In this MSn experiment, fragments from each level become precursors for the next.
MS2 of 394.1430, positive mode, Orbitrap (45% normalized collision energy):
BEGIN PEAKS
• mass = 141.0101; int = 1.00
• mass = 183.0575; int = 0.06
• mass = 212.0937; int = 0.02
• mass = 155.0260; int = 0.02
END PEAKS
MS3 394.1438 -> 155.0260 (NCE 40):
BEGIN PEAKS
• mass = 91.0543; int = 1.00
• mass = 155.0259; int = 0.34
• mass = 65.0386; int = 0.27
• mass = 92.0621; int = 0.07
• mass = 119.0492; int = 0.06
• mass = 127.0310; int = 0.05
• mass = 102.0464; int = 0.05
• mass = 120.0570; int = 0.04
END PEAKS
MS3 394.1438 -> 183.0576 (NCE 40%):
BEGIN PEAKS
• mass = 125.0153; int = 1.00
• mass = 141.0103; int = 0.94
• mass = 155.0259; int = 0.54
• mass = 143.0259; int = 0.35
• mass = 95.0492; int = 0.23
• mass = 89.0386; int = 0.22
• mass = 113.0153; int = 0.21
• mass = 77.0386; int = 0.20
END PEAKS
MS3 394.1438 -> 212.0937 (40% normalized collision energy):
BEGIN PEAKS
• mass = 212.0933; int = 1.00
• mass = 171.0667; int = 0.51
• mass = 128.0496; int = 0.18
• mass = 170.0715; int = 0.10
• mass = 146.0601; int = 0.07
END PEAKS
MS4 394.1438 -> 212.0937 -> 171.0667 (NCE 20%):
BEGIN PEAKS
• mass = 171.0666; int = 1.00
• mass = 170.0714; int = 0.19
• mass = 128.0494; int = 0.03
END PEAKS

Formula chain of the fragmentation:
C21H21ClN5O+ -(C13H13N5)-> C8H8ClO+
C21H21ClN5O+ -(C11H9N5)-> C10H12ClO+
C21H21ClN5O+ -(C10H11ClO)-> C11H10N5+ -(C2H3N)-> C9H7N4+
Question: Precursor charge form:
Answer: [M+H]+
Question: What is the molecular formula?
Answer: C21H20ClN5O
Question: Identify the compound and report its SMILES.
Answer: CC(C)Oc1cc(Cl)ccc1CNc1cc(-c2ccccc2)nc2ncnn12
